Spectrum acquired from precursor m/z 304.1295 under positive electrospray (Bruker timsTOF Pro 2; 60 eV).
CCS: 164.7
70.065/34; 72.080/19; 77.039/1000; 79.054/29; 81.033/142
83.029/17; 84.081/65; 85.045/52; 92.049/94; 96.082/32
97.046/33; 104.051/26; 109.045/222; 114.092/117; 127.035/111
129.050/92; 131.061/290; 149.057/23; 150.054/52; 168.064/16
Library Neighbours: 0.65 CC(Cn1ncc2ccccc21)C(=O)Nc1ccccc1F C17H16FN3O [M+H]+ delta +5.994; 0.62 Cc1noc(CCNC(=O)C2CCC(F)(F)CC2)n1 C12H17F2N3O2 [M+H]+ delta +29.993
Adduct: [M+H]+
Formula: C15H17N3O4
Fragments: 131.061 C8H7N2+; 81.033 C5H5O+; 77.039 C6H5+
Smiles: CC1CN(C(=O)Cn2c(-c3ccccc3)noc2=O)CCO1
